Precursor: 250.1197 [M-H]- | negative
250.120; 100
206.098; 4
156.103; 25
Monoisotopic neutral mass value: 251.1270. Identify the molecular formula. C12H17N3O3. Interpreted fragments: 156.103 C8H14NO2-. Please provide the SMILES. O=C(O)CCC1CCN(C(=O)c2cn[nH]c2)CC1. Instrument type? Orbitrap ID-X. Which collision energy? 20% (normalized).
